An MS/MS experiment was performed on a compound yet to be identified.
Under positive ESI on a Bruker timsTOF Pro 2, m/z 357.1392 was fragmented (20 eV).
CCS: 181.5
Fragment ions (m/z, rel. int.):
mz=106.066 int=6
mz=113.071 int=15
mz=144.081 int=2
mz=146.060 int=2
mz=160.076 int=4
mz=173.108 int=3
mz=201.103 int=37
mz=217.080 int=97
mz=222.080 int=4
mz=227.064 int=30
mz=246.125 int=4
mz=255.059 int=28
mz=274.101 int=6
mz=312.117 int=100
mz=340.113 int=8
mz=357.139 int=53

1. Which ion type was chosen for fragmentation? [M+H]+
2. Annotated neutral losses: CH3NO (formamide (or NH3 + CO)) to 312.117
3. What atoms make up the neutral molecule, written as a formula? C18H20N4O2S
4. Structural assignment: NC(=O)C1(NCC(=O)Nc2cccc(CSc3ccccn3)c2)CC1
